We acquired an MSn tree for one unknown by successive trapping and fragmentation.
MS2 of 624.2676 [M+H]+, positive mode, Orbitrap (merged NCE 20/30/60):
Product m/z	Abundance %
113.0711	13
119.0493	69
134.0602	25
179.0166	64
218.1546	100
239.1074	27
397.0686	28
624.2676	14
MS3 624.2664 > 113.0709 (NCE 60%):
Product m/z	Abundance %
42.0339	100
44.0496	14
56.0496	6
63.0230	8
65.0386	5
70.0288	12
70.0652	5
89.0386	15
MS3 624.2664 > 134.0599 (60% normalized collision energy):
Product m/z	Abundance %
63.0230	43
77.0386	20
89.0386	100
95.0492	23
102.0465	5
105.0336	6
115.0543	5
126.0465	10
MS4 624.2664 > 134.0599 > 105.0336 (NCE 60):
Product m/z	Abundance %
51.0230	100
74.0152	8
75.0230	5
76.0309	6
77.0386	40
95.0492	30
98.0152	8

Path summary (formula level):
C32H42N5O4S2+ -(C27H33N3O3S2)-> C5H9N2O+
C32H42N5O4S2+ -(C24H34N4O3S2)-> C8H8NO+ -(CH3N)-> C7H5O+
Question: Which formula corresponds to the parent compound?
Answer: C32H41N5O4S2
Question: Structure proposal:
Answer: COc1cc(C)c(Sc2cnc(NC(=O)c3ccc(CNC(C)C(C)(C)C)cc3)s2)cc1C(=O)N1CCN(C(C)=O)CC1
